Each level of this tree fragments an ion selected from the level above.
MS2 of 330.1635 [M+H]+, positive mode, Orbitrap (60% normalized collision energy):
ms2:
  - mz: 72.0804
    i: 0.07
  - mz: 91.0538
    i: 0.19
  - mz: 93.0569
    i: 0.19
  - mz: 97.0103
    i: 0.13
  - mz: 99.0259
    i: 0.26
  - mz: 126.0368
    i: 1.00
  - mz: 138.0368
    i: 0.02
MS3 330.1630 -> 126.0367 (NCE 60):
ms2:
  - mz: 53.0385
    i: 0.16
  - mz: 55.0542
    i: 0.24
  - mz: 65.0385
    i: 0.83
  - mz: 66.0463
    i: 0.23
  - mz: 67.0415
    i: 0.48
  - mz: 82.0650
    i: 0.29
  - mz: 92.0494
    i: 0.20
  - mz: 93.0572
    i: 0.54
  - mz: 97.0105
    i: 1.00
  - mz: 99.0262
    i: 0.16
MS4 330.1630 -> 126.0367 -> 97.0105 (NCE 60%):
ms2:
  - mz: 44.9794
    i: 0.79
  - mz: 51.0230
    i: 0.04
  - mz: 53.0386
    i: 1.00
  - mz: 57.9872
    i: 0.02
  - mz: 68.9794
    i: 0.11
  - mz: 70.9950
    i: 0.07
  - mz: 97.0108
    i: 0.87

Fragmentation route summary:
C18H24N3OS+ -(C12H16N2O)-> C6H8NS+ -(CH3N)-> C5H5S+
FORMULA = C18H23N3OS
SMILES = O=C(NCc1ccccc1)NCC(c1ccsc1)N1CCCC1
